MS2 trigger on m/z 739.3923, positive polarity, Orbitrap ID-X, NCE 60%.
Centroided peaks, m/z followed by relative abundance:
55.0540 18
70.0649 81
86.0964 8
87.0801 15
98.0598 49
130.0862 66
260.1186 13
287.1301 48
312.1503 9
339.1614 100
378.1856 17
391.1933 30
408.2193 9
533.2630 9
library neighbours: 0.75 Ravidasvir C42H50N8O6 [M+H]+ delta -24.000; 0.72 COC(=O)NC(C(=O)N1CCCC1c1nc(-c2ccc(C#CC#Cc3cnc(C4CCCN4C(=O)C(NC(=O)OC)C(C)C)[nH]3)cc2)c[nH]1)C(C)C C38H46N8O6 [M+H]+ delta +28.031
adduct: [M+H]+
formula: C40H50N8O6
fragments: 339.1614 C22H19N4+; 287.1301 C18H15N4+; 130.0862 C6H12NO2+; 98.0598 C5H8NO+; 70.0649 C4H8N+
class: Carboxylic acids and derivatives / Amino acids, peptides, and analogues
smiles: C1CCN(C(=O)C(NC(=O)OC)C(C)C)C1c1ncc(-c2ccc(-c3ccc(-c4cnc(C5CCCN5C(=O)C(NC(=O)OC)C(C)C)[nH]4)cc3)cc2)[nH]1
name: Daclatasvir
